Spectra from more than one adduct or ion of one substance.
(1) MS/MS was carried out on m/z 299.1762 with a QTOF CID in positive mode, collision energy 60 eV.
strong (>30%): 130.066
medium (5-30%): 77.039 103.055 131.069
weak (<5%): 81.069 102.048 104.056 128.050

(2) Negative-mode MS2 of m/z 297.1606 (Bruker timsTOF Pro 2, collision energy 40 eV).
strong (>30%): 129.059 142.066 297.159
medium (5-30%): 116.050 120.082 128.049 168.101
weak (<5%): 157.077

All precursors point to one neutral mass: 298.1689 from 299.1762 as [M+H]+; 298.1679 from 297.1606 as [M-H]-.
FORMULA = C18H22N2O2
FRAGMENTS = from the [M-H]- precursor, 168.101 C9H14NO2-, 142.066 C10H8N-, 129.059 C9H7N-, 128.049 C9H6N-, 116.050 C8H6N-
SMILES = c1(CCC(=O)N2CC(C3CCOC3)C2)ccc2[nH]ccc2c1
